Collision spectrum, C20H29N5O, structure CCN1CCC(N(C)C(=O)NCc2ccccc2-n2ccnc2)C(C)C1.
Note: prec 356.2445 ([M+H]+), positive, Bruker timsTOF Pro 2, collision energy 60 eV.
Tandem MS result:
82.0651:7[C5H8N+] 84.0816:10[C5H10N+] 94.0669:8[C6H8N+] 96.0793:8[C6H10N+] 97.0899:5[C6H11N+] 98.0970:19[C6H12N+] 121.0765:100[C7H9N2+] 126.1283:71[C8H16N+] 130.0657:33 155.0613:6[C10H7N2+] 157.0751:27[C10H9N2+] 200.0817:18[C11H10N3O+] 221.1352:7
